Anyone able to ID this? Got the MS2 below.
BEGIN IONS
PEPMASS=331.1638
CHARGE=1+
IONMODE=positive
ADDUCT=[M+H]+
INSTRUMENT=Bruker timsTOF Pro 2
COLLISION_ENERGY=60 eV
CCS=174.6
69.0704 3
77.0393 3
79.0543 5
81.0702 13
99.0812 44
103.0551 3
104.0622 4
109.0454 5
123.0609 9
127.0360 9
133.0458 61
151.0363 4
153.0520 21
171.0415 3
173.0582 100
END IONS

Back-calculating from [M+H]+, 331.1638 - 1.0073 yields a neutral mass of 330.1565 Da.
Taking C16H21F3N2O2 from the 46 candidates at 10 ppm (+3.1 ppm error, RDBE 6).
Reading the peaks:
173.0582 C9H8F3+, loss of C7H14N2O2
123.0609 C8H8F+, loss of C8H14F2N2O2
99.0812 C6H11O+, loss of C10H11F3N2O
81.0702 C6H9+, loss of C10H13F3N2O2
79.0543 C6H7+, loss of C10H15F3N2O2
Explained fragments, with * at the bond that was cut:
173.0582 *Cc1ccc(C(F)(F)F)cc1C
99.0812 *CC1CCOCC1
Taken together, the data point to Cc1cc(C(F)(F)F)ccc1CNC(=O)NCC1CCOCC1 (C16H21F3N2O2).
